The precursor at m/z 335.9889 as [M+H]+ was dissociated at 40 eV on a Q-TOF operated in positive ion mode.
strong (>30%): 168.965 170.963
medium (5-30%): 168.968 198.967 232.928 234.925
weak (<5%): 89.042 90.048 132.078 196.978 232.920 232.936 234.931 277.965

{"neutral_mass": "334.9827", "precursor_ion": "C11H15BrNO4S+", "fragments": "232.928 C7H6BrO2S+; 168.965 C7H6Br+; 90.048 C7H6+", "formula": "C11H14BrNO4S", "smiles": "Cc1cc(Br)cc(S(=O)(=O)N(C)CCC(=O)O)c1"}
